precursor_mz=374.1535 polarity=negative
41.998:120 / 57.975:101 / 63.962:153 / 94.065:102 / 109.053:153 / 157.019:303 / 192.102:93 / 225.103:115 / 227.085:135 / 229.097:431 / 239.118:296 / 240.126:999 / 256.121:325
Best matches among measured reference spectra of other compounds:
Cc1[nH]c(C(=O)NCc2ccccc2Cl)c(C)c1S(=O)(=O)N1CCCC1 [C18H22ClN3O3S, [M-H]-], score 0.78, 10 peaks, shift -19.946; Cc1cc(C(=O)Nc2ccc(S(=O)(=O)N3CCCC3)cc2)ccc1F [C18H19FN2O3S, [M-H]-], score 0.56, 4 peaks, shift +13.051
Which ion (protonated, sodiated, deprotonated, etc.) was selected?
[M-H]-
Candidate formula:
C19H25N3O3S
Formula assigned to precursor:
C19H24N3O3S-
What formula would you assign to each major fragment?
240.126 C15H16N2O-; 239.118 C15H15N2O-; 227.085 C10H15N2O2S-; 157.019 C6H7NO2S-; 63.962 O2S-
Structurally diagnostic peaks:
41.998 = cyanate
Compound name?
N-(2,3-DIMETHYLPHENYL)-3,5-DIMETHYL-4-(PYRROLIDINE-1-SULFONYL)-1H-PYRROLE-2-CARBOXAMIDE
Canonical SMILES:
Cc1cccc(NC(=O)c2[nH]c(C)c(S(=O)(=O)N3CCCC3)c2C)c1C
MS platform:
Orbitrap ID-X
CE:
NCE 60
